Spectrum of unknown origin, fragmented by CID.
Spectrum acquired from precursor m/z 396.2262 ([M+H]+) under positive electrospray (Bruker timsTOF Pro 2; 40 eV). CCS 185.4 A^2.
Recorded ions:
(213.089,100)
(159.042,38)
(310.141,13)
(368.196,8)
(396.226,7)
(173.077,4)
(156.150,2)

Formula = C21H28F3N3O
Groups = amide; secondary amine; tertiary amine; benzene ring; piperazine; pyrrolidine; trifluoromethyl
Smiles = O=C(N1CCC(N2CCNCC2)C1)C1(c2cccc(C(F)(F)F)c2)CCCC1
Name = 1-(1-{1-[3-(trifluoromethyl)phenyl]cyclopentanecarbonyl}pyrrolidin-3-yl)piperazine
